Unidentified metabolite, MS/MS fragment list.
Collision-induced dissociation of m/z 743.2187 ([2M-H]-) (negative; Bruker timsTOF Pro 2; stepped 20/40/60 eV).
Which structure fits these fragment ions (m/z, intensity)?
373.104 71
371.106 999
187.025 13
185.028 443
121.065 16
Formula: C19H20N2O4S
Smiles: CCc1cc(=O)c2cc(NS(=O)(=O)c3cccc(COC)c3)ccc2[nH]1
